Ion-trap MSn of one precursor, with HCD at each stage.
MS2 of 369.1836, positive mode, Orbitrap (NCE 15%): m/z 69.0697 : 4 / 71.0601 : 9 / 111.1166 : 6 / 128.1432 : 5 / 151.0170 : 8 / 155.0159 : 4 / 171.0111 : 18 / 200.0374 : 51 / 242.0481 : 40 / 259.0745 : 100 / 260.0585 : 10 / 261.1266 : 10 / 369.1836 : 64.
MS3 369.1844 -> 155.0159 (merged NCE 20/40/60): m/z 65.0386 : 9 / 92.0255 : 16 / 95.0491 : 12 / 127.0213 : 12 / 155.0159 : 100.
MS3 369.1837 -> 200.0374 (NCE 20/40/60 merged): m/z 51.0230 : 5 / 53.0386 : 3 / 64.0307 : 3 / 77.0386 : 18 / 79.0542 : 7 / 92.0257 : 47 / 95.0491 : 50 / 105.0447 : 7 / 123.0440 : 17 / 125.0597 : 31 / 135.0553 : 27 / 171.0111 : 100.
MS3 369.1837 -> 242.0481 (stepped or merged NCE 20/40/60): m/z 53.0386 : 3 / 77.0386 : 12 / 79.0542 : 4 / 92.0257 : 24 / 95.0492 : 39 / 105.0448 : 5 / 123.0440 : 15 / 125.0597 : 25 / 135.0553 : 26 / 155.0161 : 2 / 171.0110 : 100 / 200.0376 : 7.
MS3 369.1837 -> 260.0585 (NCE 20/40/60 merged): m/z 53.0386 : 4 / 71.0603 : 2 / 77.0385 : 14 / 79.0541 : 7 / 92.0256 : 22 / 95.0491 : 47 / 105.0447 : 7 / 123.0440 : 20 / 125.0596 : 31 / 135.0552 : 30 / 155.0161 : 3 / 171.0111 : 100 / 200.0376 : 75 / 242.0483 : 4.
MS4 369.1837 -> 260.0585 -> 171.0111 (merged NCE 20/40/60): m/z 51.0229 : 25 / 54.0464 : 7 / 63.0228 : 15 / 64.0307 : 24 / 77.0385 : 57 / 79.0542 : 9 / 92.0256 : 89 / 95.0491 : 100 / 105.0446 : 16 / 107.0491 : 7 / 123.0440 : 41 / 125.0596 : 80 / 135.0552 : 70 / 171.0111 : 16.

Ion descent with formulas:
C18H29N2O4S+ -(C11H22N2O2)-> C7H7O2S+
C18H29N2O4S+ -(C10H19NO)-> C8H10NO3S+
C18H29N2O4S+ -(C8H17N)-> C10H12NO4S+
1. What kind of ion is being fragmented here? [M+H]+
2. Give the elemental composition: C18H28N2O4S
3. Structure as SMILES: COc1ccc(S(=O)(=O)NCCC(=O)NC2CCCCCCC2)cc1
